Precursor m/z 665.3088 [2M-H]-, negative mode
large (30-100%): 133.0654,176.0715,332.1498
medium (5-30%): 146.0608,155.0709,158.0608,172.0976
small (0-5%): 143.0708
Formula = C18H23NO5
Fragments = 332.1498 C18H22NO5-; 176.0715 C10H10NO2-; 172.0976 C8H14NO3-; 146.0608 C9H8NO-; 133.0654 C9H9O-
Groups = carboxylic acid, amide, benzene ring
Smiles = O=C(NCC(C(=O)O)C1CCOCC1)C1COc2ccccc2C1
Instrument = Bruker timsTOF Pro 2
Collision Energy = 60 eV
Ccs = 251.6
